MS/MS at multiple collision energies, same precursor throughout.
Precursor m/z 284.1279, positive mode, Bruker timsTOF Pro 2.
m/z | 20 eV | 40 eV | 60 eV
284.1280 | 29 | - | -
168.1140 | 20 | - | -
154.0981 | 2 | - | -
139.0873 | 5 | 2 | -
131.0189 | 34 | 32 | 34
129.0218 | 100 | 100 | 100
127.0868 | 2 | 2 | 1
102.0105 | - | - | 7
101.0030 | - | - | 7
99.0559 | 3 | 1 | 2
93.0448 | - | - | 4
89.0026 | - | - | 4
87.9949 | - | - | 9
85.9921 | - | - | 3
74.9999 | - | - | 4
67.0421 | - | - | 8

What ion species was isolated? [M+H]+. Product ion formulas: 168.1140 C8H14N3O+; 129.0218 C5H6ClN2+. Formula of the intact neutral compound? C12H18ClN5O. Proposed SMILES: CN1C(=O)NC2CN(Cc3c(Cl)cnn3C)CCC21.
